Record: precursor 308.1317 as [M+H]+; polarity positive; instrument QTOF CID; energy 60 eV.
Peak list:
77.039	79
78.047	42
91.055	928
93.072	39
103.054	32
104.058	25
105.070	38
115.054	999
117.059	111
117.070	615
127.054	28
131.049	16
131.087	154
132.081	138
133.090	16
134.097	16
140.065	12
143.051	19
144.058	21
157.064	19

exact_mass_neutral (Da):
307.1242
Precursor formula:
C16H22NO3S+
Assign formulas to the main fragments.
117.070 C9H9+, 115.054 C9H7+, 91.055 C7H7+
Formula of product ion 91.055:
C7H7+
Which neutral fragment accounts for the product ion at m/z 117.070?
C7H13NO3S
Any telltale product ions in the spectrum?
91.055 = benzyl/tropylium; 77.039 = phenyl
State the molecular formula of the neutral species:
C16H21NO3S
Rings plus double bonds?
7
Structural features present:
amide; sulfone; benzene ring
Structure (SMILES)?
O=C(CS(=O)(=O)C1CCCC1)NC1CC1c1ccccc1
